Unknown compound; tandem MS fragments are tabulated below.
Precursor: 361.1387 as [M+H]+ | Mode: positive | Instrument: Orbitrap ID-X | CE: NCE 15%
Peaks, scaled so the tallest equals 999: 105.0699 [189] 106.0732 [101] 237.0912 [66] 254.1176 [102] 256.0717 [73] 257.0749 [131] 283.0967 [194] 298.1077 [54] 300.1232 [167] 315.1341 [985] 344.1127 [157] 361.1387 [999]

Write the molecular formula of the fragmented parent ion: C18H21N2O6+
Q: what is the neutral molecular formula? C18H20N2O6
Groups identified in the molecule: carboxylic acid, phenol, primary amine, benzene ring
Enter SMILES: NC(Cc1ccc(O)c(-c2cc(CC(N)C(=O)O)ccc2O)c1)C(=O)O
Proper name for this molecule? L,L-dityrosine
